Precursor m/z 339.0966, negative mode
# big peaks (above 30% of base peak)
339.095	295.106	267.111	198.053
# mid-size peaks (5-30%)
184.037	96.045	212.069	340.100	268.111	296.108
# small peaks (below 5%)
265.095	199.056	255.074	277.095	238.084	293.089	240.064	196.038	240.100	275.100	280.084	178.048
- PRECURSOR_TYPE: [M-H]-
- Chemical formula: C16H15F3N2O3
- Anyone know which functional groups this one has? carboxylic acid; amide; benzene ring; indole; trifluoromethyl
- Propose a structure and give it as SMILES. Cn1c(C(=O)N(CC(=O)O)C2CC2)cc2cc(C(F)(F)F)ccc21
- Instrument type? Bruker timsTOF Pro 2
- CE: 20 eV
- CCS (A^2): 177.9
